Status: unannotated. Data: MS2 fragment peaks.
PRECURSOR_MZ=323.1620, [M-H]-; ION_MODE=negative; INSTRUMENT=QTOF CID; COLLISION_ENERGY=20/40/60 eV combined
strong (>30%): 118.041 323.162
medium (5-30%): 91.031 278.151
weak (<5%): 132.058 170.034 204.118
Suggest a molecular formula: C17H20N6O
Functional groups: lactam; nitrile; pyridine; pyrazole
Annotated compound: 6-{[(2S,3R)-1-methyl-5-oxo-2-(1,3,5-trimethyl-1H-pyrazol-4-yl)pyrrolidin-3-yl]amino}pyridine-3-carbonitrile
Annotated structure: Cc1nn(C)c(C)c1C1C(Nc2ccc(C#N)cn2)CC(=O)N1C
